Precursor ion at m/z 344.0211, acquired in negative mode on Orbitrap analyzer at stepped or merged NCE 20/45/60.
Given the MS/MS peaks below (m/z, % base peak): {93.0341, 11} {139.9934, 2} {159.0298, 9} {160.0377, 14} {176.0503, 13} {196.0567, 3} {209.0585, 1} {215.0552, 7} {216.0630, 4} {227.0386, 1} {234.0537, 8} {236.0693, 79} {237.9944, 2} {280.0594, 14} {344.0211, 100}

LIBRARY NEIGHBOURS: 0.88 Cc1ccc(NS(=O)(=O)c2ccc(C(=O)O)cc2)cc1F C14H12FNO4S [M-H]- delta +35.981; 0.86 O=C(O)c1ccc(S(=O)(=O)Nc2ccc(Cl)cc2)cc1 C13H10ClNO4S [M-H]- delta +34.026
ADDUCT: [M-H]-
FORMULA: C14H10F3NO4S
GROUPS: carboxylic acid, aniline nitrogen, sulfonamide, benzene ring, trifluoromethyl
SMILES: O=C(O)c1ccc(S(=O)(=O)Nc2cccc(C(F)(F)F)c2)cc1
